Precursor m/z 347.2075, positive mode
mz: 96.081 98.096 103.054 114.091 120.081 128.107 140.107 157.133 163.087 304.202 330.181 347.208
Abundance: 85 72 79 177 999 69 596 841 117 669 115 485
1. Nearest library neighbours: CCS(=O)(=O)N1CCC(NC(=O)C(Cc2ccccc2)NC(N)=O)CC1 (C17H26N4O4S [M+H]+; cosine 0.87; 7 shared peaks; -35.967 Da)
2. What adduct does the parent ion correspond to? [M+H]+
3. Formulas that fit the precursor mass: C16H28F2N4S (-0.1 ppm), C18H26N4O3 (-0.8 ppm), C13H27ClN8O (+1.7 ppm), C12H27N8O2P (+2.2 ppm), C11H23FN10O2 (+3.7 ppm); 16 CHNOPSFCl formulas within 5 ppm
4. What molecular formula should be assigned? C18H26N4O3
5. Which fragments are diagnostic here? 120.081 = phenylalanine immonium
6. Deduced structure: NC(=O)NC(Cc1ccccc1)C(=O)NCC1CN2CCCC2CO1
7. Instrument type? Orbitrap ID-X
8. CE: stepped or merged NCE 20/30/60
